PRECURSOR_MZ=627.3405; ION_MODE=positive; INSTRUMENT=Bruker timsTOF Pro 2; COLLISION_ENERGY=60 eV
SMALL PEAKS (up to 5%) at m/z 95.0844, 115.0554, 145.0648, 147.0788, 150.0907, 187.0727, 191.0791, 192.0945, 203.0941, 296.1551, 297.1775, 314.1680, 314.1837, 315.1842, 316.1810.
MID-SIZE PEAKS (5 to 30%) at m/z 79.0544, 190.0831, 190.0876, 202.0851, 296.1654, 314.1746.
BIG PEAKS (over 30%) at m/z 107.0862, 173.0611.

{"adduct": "[2M+H]+", "formula": "C19H23NO3", "precursor_ion": "C38H47N2O6+", "rdbe": "9", "smiles": "c1c(C)c(C)cc2cc(C(=O)NCC34CCCC(C3)OC4)oc12"}
